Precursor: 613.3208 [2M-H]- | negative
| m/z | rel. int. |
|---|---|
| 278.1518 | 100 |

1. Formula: C14H21N5O3
2. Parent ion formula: C28H41N10O6-
3. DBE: 7
4. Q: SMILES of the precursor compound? CCC(O)Cn1cc(-c2nc(C3(OC)CCCC3)no2)nn1
5. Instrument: Bruker timsTOF Pro 2
6. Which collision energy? 20 eV
7. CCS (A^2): 238.8
